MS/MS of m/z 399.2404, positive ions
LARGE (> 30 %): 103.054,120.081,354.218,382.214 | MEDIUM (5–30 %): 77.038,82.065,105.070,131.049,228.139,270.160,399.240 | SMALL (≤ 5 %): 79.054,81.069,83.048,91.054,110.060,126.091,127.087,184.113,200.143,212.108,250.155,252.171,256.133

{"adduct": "[M+H]+", "formula": "C22H30N4O3", "fragments": "382.214 C22H28N3O3+, 354.218 C21H28N3O2+, 270.160 C16H20N3O+, 228.139 C15H18NO+, 120.081 C8H10N+, 105.070 C8H9+, 103.054 C8H7+, 82.065 C5H8N+", "neutral_losses": "H3N (ammonia) to 382.214, CH3NO (formamide (or NH3 + CO)) to 354.218", "smiles": "CC(N)(C(=O)N1CCC(Cc2nc(C3CCOCC3)no2)CC1)c1ccccc1", "name": "2-amino-1-(4-{[3-(oxan-4-yl)-1,2,4-oxadiazol-5-yl]methyl}piperidin-1-yl)-2-phenylpropan-1-one", "instrument": "Bruker timsTOF Pro 2", "collision_energy": "20/40/60 eV combined", "ccs": "192.0"}
